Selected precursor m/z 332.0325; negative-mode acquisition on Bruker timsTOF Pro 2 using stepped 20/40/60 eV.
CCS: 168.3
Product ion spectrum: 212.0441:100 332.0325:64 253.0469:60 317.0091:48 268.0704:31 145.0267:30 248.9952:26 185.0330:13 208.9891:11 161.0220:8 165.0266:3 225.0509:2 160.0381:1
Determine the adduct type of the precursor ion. [M-H]-. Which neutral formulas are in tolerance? C12H10F3N3O3S (+0.8 ppm), C16H13FNO2PS (+2.7 ppm), C8H12ClF3N5O2P (+8.6 ppm); 94 CHNOPSFCl formulas within 10 ppm. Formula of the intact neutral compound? C12H10F3N3O3S. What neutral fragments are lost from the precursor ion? CH3 (a methyl radical) to 317.0091. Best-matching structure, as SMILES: COc1cnc(NS(=O)(=O)c2ccc(C(F)(F)F)cc2)nc1.
